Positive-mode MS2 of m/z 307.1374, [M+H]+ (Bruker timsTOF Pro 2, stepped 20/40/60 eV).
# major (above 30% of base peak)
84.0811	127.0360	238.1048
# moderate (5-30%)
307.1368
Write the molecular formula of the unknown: C15H16F2N4O
Product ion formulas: 238.1048 C13H14F2NO+, 127.0360 C7H5F2+, 84.0811 C5H10N+
Informative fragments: 84.0811 = tetrahydropyridinium (piperidine type)
What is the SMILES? O=C(Cc1ccc(F)c(F)c1)N1CCC(n2ccnn2)CC1
